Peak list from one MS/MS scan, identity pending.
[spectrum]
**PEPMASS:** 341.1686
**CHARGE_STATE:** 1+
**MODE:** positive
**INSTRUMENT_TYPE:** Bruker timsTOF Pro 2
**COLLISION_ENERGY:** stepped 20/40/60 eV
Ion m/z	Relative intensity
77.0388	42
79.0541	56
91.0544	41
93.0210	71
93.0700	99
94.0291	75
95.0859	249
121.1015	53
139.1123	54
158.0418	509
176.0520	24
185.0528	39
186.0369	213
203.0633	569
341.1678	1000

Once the [M+H]+ adduct is accounted for, M = 341.1686 - 1.0073 = 340.1613 Da.
Formula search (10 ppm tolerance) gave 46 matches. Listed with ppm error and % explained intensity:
C12H20N8O4 +1.7 ppm, 100%
C10H22F2N8OS +2.3 ppm, 98%
C17H22F2N2O3 +4.3 ppm, 100%
C13H21FN8S +5.7 ppm, 100%
C20H21FN2O2 +7.7 ppm, 100%
In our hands C17H22F2N2O3 and C12H20N8O4 covered the product ions equally; we went with C17H22F2N2O3 (+4.3 ppm, RDBE 7).
Subformula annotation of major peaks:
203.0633 C8H9F2N2O2+, loss of C9H14O
186.0369 C8H6F2NO2+, loss of C9H17NO
158.0418 C7H6F2NO+, loss of C10H17NO2
139.1123 C9H15O+, loss of C8H8F2N2O2
95.0859 C7H11+, loss of C10H12F2N2O3
94.0291 C5H4NO+, loss of C12H19F2NO2
93.0700 C7H9+, loss of C10H14F2N2O3
93.0210 C5H3NO+, loss of C12H20F2NO2
79.0541 C6H7+, loss of C11H16F2N2O3
For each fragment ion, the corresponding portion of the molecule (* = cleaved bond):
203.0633 *NC(=O)c1cccc(OCC(F)F)n1
186.0369 *C(=O)c1cccc(OCC(F)F)n1
158.0418 *c1cccc(OCC(F)F)n1
139.1123 *C1CCCC12CCOCC2
Thus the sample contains 6-(2,2-difluoroethoxy)-N-{8-oxaspiro[4.5]decan-1-yl}pyridine-2-carboxamide (C17H22F2N2O3), drawn as O=C(NC1CCCC12CCOCC2)c1cccc(OCC(F)F)n1.
